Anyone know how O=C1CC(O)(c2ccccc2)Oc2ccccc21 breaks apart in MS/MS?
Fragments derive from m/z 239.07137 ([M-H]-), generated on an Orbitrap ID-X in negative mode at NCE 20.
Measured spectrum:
239.07143:999[C15H11O3-] 119.04986:767[C8H7O-] 93.03412:502[C6H5O-] 133.02908:52[C8H5O2-] 145.02904:46[C9H5O2-] 195.08124:32[C14H11O-] 117.03436:21[C8H5O-]
